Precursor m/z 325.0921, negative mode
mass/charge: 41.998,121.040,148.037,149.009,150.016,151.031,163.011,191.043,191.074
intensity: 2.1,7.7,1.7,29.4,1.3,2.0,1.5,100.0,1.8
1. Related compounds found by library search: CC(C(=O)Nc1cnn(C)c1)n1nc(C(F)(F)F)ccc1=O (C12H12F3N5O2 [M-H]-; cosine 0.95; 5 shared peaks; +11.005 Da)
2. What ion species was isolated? [M-H]-
3. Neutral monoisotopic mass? 326.0991
4. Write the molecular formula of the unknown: C14H13F3N4O2
5. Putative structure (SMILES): CC(C(=O)NCc1ccncc1)n1nc(C(F)(F)F)ccc1=O
6. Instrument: Orbitrap ID-X
7. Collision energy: 20% (normalized)
